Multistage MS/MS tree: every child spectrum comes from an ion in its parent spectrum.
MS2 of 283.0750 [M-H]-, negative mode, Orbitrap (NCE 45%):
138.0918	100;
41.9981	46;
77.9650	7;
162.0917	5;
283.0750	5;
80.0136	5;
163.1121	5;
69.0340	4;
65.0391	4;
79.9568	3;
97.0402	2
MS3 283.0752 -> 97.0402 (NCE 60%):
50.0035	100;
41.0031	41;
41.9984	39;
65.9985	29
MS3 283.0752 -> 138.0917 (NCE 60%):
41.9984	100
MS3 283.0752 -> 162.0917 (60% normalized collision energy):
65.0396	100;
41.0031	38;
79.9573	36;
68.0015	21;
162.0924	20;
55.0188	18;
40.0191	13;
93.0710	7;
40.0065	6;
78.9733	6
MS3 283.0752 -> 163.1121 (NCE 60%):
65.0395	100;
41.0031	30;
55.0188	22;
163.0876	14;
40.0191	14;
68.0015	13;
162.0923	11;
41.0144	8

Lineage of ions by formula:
C12H15N2O4S- -(C4H3NO3S)-> C8H12NO-
1. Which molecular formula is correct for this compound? C12H16N2O4S
2. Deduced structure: O=C(NS(=O)(=O)Cc1ccon1)C1CC2CCC1C2
